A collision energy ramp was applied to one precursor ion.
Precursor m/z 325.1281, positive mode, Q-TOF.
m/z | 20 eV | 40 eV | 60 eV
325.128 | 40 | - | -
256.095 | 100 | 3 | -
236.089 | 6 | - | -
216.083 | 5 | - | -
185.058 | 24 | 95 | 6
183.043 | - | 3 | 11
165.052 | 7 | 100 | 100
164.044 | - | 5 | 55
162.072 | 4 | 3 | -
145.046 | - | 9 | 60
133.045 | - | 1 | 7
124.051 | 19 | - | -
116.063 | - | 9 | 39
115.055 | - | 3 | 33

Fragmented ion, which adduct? [M+H]+. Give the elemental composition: C15H15F3N4O. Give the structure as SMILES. O=C(CCn1ccnn1)NC1CC1c1ccccc1C(F)(F)F. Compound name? 3-(1H-1,2,3-triazol-1-yl)-N-{2-[2-(trifluoromethyl)phenyl]cyclopropyl}propanamide.
